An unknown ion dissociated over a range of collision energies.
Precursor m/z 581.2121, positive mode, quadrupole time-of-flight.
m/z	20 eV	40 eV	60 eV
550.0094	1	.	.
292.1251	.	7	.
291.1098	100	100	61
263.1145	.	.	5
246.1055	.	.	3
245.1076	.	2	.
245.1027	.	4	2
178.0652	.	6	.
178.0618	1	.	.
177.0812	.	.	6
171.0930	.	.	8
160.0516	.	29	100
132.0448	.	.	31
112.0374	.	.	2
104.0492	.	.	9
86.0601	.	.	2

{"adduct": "[2M+H]+", "fragments": "160.0516 C8H6N3O+", "formula": "C13H14N4O4", "smiles": "c1c(C(=O)NC2CCOC2C(=O)O)ccc2c1nnn2C"}
